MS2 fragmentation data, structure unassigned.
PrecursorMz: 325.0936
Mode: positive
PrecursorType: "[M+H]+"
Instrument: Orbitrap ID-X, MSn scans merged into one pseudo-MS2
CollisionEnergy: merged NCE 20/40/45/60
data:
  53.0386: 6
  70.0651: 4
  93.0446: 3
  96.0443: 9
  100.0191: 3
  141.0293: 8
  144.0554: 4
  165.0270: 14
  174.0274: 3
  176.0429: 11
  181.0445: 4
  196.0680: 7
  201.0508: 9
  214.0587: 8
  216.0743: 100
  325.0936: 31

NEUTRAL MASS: 324.0868
PRECURSOR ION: C11H16F3N4O2S+
FRAGMENTS: 216.0743 C9H9F3N3+; 214.0587 C9H7F3N3+; 196.0680 C9H8F2N3+; 176.0429 C6H5F3N3+; 144.0554 C8H6N3+; 70.0651 C4H8N+; 53.0386 C4H5+
FORMULA: C11H15F3N4O2S
RDBE: 5
SMILES: FC(F)(F)c1ccnc(N2CCC(N(C)S(C)(=O)=O)C2)n1
